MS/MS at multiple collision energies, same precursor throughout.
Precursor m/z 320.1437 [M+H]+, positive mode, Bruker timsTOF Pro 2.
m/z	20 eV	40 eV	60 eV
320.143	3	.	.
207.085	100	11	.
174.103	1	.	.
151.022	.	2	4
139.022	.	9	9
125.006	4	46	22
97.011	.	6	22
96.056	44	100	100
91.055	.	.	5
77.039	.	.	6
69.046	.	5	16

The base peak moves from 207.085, C12H15OS+, at the lowest energy to 96.056, C4H6N3+, at the highest.
formula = C16H21N3O2S
smiles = c1nn(C)nc1CS(=O)(=O)c1ccc(C2CCCCC2)cc1
name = 4-[(4-cyclohexylbenzenesulfonyl)methyl]-2-methyl-2H-1,2,3-triazole
